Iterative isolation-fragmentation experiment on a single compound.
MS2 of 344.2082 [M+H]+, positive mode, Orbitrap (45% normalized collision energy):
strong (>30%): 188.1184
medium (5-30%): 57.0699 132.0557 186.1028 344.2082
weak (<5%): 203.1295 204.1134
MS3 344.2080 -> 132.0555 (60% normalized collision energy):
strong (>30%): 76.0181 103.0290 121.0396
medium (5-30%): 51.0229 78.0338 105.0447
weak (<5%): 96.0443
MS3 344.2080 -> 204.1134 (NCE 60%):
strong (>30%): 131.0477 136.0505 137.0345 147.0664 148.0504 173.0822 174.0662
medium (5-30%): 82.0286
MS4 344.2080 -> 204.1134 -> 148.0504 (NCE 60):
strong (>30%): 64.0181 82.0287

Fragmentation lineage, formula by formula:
C18H26N5O2+ -(C11H20N2O2)-> C7H6N3+
formula	C18H25N5O2
smiles	CC(C)(C)C(=O)NCc1nc(-c2ccc(N3CCCCC3)nc2)no1
